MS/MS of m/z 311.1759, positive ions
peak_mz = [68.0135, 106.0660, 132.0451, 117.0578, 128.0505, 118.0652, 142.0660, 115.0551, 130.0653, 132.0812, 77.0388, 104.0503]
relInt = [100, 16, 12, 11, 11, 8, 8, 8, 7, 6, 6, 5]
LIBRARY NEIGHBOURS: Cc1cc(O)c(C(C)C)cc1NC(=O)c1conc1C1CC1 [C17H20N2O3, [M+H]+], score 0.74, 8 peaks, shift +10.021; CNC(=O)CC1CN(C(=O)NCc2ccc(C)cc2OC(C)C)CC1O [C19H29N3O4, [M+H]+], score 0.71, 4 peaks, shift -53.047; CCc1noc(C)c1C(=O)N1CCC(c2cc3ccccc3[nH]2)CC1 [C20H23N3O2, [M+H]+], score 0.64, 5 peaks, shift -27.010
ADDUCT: [M+H-NH3]+
NEUTRAL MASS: 327.1947
FORMULA: C19H25N3O2
GROUPS: amide; primary amine; benzene ring
NAME: 2-[5-(3,3-diethyl-2,3-dihydro-1H-indole-1-carbonyl)-1,2-oxazol-3-yl]propan-2-amine
SMILES: CCC1(CC)CN(C(=O)c2cc(C(C)(C)N)no2)c2ccccc21
INSTRUMENT: Bruker timsTOF Pro 2
COLLISION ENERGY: 60 eV
CCS: 176.1
